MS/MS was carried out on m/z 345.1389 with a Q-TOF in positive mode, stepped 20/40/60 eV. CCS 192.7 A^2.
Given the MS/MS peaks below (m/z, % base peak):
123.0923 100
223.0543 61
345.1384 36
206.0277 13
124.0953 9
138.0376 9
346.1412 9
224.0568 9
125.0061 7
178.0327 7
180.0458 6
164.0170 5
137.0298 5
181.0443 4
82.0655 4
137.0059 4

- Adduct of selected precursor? [M+H]+
- Empirical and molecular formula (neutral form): C17H20N4O2S
- Predicted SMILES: Cc1ccc(-c2nc(C)c(C(=O)NC(C)c3cnn(C)c3C)s2)o1
